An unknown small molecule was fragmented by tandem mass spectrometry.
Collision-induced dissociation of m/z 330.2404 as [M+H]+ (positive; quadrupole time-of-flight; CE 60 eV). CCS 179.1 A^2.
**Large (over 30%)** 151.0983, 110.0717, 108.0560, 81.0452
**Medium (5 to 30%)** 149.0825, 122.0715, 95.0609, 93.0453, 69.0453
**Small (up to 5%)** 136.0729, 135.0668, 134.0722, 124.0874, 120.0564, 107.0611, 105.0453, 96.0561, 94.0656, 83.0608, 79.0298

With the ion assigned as [M+H]+, the free molecule has mass 330.2404 - 1.0073 = 329.2331.
11 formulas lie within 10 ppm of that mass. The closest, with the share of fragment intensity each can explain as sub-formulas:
C17H27N7 +1.0 ppm, 100%
C14H28FN7O -2.5 ppm, 94%
C17H32FN3S +9.2 ppm, 74%
C14H31N7S -9.2 ppm, 94%
Formula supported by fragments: C17H27N7, +1.0 ppm, RDBE 8.
Subformula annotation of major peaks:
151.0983 C7H11N4+, loss of C10H17N3
122.0715 C6H8N3+, loss of C11H20N4
110.0717 C5H8N3+, loss of C12H20N4
108.0560 C5H6N3+, loss of C12H22N4
81.0452 C4H5N2+, loss of C13H23N5
Observed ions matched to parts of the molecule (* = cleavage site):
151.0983 *CN(C)Cc1nccc(N)n1
110.0717 *Cc1nccc(N)n1
108.0560 *Cc1nccc(N)n1
81.0452 *c1cnn(C)c1
Pretty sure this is CN(Cc1nccc(N)n1)CC1CCCN(C)C1c1cnn(C)c1 - formula checks out as C17H27N7.
